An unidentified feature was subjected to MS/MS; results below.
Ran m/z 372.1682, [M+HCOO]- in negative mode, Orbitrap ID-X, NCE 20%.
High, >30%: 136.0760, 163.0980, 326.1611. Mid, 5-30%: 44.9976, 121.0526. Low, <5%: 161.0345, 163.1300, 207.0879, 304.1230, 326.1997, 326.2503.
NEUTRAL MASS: 327.1695
PRECURSOR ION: C18H22N5O4-
FRAGMENTS: 326.1611 C17H20N5O2-, 121.0526 C5H5N4-
NEUTRAL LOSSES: CH2O2 (formic acid from the adduct) to 326.1611
FORMULA: C17H21N5O2
RDBE: 10
GROUPS: methoxy; urea; benzene ring; pyrrolidine; pyrimidine
SMILES: COc1ccc(C)cc1NC(=O)Nc1cnc(N2CCCC2)nc1
